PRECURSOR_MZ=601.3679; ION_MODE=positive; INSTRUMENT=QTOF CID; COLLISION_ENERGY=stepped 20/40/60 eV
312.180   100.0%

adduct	[2M+Na]+
formula	C15H23N5O
smiles	CCc1nnc(C2CCCN(CCc3cn[nH]c3)C2C)o1
